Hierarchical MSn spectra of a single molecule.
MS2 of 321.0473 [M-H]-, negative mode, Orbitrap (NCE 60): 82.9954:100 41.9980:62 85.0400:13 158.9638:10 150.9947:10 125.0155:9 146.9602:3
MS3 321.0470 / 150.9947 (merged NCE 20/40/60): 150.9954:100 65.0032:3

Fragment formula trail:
C15H14ClN2O2S-, minus C7H10N2OS gives C8H4ClO-
Q: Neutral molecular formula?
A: C15H15ClN2O2S
Q: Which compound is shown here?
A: N-(2-{[(4-chlorophenyl)acetyl]amino}ethyl)thiophene-2-carboxamide
Q: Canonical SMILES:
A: O=C(Cc1ccc(Cl)cc1)NCCNC(=O)c1cccs1
